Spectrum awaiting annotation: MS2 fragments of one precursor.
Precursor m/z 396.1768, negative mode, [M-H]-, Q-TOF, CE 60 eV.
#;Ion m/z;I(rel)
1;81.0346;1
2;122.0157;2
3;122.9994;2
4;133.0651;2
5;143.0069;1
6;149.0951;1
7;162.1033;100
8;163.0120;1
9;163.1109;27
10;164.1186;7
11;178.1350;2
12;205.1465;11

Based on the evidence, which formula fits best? C17H22F3N7O
Propose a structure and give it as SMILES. C1CN(C(=O)Nc2cnn(CC(F)(F)F)c2)C(C)c2nnc(C3CCCC3)n21
